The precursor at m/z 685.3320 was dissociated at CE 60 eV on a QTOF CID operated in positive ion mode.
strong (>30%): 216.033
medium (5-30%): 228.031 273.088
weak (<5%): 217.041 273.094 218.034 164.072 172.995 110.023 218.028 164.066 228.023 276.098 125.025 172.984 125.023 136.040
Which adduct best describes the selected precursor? [2M+H]+
Composition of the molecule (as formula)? C16H26N2O4S
Structure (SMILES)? Cc1oc(C(=O)N(C2CC2)C(C)C(C)C)cc1S(=O)(=O)N(C)C
